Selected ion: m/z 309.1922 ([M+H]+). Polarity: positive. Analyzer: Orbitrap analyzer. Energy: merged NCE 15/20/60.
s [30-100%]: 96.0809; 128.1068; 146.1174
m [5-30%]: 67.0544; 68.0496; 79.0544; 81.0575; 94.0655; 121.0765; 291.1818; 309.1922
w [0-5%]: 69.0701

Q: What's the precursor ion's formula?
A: C15H25N4O3+
Q: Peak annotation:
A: 146.1174 C7H16NO2+, 128.1068 C7H14NO+, 121.0765 C7H9N2+, 96.0809 C6H10N+, 94.0655 C6H8N+, 81.0575 C5H7N+, 79.0544 C6H7+, 67.0544 C5H7+
Q: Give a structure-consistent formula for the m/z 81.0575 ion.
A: C5H7N+
Q: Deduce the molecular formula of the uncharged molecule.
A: C15H24N4O3
Q: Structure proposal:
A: COCC1(O)CCN(C(=O)NC2CCc3[nH]ncc3C2)CC1
